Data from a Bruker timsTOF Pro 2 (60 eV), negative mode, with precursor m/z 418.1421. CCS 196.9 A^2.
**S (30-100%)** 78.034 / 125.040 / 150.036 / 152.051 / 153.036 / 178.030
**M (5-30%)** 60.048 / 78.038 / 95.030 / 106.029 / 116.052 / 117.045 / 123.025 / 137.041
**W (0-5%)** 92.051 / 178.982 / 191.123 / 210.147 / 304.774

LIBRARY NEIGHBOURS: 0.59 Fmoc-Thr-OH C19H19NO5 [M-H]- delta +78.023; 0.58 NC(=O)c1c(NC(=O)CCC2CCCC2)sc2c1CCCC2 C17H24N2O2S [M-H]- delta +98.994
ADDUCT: [M+HCOO]-
CANDIDATE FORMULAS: C19H20FN3O4 (+0.3 ppm), C19H26ClF2NS (-1.0 ppm), C11H22ClF6N5 (-7.8 ppm); 88 CHNOPSFCl formulas within 10 ppm
FORMULA: C19H20FN3O4
FRAGMENTS: 153.036 C8H6FO2-; 152.051 C8H7FNO-; 150.036 C8H5FNO-; 125.040 C7H6FO-; 78.034 C5H4N-
GROUPS: urea, benzene ring, pyridine, aryl fluoride
SMILES: O=C(NCc1cc(F)cc2c1OCOC2)NC1CCOC1c1ccncc1
